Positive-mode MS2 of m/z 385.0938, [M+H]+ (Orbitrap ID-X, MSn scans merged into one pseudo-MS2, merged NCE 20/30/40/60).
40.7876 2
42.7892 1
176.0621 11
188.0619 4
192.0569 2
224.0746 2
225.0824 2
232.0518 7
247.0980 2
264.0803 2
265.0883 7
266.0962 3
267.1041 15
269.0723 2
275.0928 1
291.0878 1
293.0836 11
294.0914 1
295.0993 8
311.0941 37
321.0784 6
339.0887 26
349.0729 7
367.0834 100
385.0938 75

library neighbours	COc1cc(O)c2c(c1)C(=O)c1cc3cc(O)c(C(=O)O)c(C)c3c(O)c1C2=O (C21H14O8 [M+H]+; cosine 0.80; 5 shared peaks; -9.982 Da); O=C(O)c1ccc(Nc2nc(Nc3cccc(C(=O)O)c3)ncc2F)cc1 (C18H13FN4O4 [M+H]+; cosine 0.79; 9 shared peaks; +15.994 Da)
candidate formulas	C18H13FN4O5 (-1.2 ppm), C22H8N8 (-1.7 ppm), C17H19F2N2O2PS (-2.0 ppm), C16H13ClN8O2 (+4.0 ppm); 91 CHNOPSFCl formulas within 5 ppm
formula	C18H13FN4O5
precursor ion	C18H14FN4O5+
neutral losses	H2O (water) to 367.0834, CH2O2 (formic acid (or H2O + CO)) to 339.0887
smiles	O=C(O)c1ccc(Nc2nc(Nc3ccc(O)c(C(=O)O)c3)ncc2F)cc1
